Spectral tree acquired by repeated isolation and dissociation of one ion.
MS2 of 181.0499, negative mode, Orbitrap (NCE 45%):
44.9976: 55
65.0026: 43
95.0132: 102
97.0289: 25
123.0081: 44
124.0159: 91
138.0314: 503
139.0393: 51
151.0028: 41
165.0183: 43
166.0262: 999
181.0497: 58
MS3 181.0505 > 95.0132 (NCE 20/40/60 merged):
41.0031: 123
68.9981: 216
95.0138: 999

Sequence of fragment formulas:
C9H9O4- -(C4H6O2)-> C5H3O2-
1. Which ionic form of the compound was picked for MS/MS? [M-H]-
2. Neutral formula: C9H10O4
3. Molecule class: Organic oxygen compounds > Organooxygen compounds
4. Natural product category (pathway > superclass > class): Polyketides; Phloroglucinols; Acyl phloroglucinols
5. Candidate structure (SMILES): COc1cc(O)cc(O)c1C(C)=O
6. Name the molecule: 1-(2,4-Dihydroxy-6-methoxyphenyl)ethan-1-one
